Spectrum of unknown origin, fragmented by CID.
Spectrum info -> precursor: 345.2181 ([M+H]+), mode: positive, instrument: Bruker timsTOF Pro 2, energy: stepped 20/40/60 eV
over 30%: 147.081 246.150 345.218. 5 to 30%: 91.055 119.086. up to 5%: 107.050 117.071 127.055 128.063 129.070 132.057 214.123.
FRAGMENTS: 246.150 C15H20NO2+; 147.081 C10H11O+; 91.055 C7H7+
DIAGNOSTIC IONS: 107.050 = hydroxybenzyl; 91.055 = benzyl/tropylium
FORMULA: C20H28N2O3
RDBE: 8
GROUPS: amide, methoxy, tertiary amine, benzene ring, pyrrolidine
SMILES: C1COc2ccc(CCN3CC(OC)CC3C(=O)N3CCCC3)cc21
